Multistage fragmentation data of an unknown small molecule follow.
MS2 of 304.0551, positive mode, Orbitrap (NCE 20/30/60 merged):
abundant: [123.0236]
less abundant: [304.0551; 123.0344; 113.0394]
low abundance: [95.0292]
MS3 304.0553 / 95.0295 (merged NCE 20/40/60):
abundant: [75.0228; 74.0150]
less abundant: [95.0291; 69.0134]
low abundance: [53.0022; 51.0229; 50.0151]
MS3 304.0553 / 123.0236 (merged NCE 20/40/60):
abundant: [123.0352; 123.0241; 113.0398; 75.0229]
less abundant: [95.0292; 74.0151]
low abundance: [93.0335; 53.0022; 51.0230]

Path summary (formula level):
C14H11FN3O2S+, minus C8H7N3O2S gives C6H4F+
C14H11FN3O2S+, minus C7H7N3OS gives C7H4FO+
Which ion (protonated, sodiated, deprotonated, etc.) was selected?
[M+H]+
State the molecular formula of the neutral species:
C14H10FN3O2S
Tentative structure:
O=C(Nc1nnc(Cc2cccs2)o1)c1ccc(F)cc1
